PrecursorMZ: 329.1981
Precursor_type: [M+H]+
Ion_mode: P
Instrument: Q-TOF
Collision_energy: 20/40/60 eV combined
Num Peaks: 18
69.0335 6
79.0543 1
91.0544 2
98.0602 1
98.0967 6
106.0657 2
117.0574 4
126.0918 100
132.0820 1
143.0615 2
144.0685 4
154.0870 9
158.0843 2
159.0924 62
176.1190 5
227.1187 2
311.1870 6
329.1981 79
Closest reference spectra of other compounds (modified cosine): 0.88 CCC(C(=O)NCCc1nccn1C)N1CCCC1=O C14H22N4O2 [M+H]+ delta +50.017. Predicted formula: C18H24N4O2. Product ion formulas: 159.0924 C10H11N2+; 154.0870 C8H12NO2+; 126.0918 C7H12NO+. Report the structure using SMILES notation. c1(CNC(=O)C(CC)N2CCCC2=O)nc2cccc(C)c2n1C.
